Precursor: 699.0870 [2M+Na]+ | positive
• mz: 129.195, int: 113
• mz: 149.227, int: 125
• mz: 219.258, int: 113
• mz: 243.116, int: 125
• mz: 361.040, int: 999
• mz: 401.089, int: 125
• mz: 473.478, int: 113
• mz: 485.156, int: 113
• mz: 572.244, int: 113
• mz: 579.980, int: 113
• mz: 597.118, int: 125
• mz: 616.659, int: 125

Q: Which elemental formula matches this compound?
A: C15H15ClN2O3S
Q: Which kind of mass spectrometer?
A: Bruker timsTOF Pro 2
Q: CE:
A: 40 eV
Q: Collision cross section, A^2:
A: 292.6
